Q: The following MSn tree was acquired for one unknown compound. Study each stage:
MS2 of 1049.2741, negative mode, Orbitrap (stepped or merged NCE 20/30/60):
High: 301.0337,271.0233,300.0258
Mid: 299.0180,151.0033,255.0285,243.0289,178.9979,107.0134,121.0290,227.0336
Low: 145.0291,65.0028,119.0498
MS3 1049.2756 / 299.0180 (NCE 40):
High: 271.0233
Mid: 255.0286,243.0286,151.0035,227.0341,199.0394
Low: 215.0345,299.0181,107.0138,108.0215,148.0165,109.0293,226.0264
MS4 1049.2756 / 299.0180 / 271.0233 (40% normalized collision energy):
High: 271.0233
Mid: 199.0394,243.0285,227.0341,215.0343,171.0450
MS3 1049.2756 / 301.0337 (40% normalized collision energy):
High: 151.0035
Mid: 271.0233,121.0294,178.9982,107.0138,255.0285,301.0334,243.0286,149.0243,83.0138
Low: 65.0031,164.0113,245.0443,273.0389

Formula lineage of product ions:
C47H53O27-, minus C32H46O20 gives C15H7O7-, minus CO gives C14H7O6-
C47H53O27-, minus C32H44O20 gives C15H9O7-
Question: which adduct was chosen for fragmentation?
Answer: [M-H]-
Question: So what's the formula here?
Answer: C47H54O27
Question: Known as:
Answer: Camelliquercetiside A
Question: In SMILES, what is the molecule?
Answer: CC1OC(OCC2OC(Oc3c(-c4ccc(O)c(O)c4)oc4cc(O)cc(O)c4c3=O)C(OC(=O)C=Cc3ccc(O)cc3)C(OC3OCC(O)C(O)C3O)C2O)C(O)C(OC2OC(CO)C(O)C(O)C2O)C1O
Question: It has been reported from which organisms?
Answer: Camellia sinensis
